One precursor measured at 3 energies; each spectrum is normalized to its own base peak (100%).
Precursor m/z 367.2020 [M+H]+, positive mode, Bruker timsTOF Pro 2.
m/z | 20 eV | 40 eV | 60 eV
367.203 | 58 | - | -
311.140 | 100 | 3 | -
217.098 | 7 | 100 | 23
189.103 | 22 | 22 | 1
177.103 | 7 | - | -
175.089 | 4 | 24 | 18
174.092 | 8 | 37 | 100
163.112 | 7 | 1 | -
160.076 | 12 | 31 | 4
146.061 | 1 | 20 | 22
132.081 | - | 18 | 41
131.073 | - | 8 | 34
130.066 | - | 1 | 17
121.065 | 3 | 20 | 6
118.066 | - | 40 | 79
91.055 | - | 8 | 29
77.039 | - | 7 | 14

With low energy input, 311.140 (C18H19N2O3+) is the prominent product ion; with high energy input, 174.092 (C11H12NO+) is.
- Formula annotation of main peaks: 311.140 C18H19N2O3+; 217.098 C12H13N2O2+; 189.103 C11H13N2O+; 175.089 C10H11N2O+; 174.092 C11H12NO+; 160.076 C10H10NO+; 146.061 C9H8NO+; 132.081 C9H10N+
- Elemental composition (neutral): C22H26N2O3
- In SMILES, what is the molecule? CCC(C)c1ccccc1OCC(=O)N1CCCc2c(C(N)=O)cccc21
